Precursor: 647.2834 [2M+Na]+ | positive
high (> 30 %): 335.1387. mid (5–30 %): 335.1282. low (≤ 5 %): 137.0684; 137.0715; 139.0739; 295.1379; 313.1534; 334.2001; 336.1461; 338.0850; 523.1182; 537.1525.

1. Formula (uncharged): C18H20N2O3
2. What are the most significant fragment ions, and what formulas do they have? 137.0715 C7H9N2O+
3. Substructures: carboxylic acid; amide; nitrile; benzene ring; pyrrolidine
4. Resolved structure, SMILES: N#CC1(C(=O)N2CC(C(=O)O)C(c3ccccc3)C2)CCCC1
5. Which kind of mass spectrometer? Bruker timsTOF Pro 2
6. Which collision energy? 40 eV
7. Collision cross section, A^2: 248.9
